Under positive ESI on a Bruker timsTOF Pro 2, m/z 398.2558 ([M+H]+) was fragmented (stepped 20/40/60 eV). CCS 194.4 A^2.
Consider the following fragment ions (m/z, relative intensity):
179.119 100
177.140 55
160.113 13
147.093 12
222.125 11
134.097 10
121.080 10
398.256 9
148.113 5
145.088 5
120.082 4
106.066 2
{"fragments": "222.125 C11H16N3O2+, 179.119 C10H15N2O+, 177.140 C11H17N2+, 160.113 C11H14N+, 148.113 C10H14N+, 147.093 C9H11N2+, 145.088 C10H11N+, 134.097 C9H12N+", "formula": "C22H31N5O2", "rdbe": "10", "groups": "methoxy, aniline nitrogen, urea, benzene ring, pyrazole", "smiles": "COCCn1cc2c(n1)C(NC(=O)N1Cc3ccccc3N(C)CC1C)CCC2"}
